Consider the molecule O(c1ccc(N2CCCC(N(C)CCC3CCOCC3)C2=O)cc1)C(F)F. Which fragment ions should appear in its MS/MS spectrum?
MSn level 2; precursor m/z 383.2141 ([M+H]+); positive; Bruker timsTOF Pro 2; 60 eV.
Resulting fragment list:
strong (>30%): 212.089 [C11H12F2NO+]
medium (5-30%): 83.086 [C6H11+] 84.081 [C5H10N+] 95.086 [C7H11+] 98.097 [C6H12N+] 113.097 [C7H13O+] 130.066 143.031 [C7H5F2O+] 144.082 145.089 [C10H11N+] 162.092 170.042 [C8H6F2NO+] 172.057 [C8H8F2NO+] 196.058 [C10H8F2NO+] 196.170 [C12H22NO+] 210.073 [C11H10F2NO+]
CCS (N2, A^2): 197.8
